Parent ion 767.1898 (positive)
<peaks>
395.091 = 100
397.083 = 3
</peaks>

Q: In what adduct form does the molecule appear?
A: [2M+Na]+
Q: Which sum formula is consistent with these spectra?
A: C17H22Cl2N2O3
Q: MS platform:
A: Bruker timsTOF Pro 2
Q: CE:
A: 20/40/60 eV combined
Q: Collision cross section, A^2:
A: 254.6
